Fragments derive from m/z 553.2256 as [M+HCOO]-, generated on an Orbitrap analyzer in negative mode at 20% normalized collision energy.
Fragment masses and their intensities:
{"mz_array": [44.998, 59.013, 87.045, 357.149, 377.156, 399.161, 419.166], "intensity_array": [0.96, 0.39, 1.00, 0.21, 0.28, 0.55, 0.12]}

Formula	C27H34F2O7
Precursor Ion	C28H35F2O9-
Fragments	399.161 C23H24FO5-; 87.045 C4H7O2-; 44.998 CHO2-
Groups	ester, ketone, alcohol, steroid-type tetracycle
Smiles	CCCC(=O)OC1(C(=O)COC(C)=O)CCC2C3CC(F)C4=CC(=O)C=CC4(C)C3(F)C(O)CC21C
Name	difluprednate
